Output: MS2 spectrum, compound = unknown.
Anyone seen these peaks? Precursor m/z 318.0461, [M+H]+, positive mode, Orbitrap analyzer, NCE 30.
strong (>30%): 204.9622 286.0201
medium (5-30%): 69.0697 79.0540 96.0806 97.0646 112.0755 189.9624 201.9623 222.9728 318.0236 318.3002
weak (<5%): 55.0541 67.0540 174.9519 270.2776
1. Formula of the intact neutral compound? C12H15NO5S2
2. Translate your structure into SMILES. COC(=O)c1sccc1S(=O)(=O)N1C2CCC1COC2
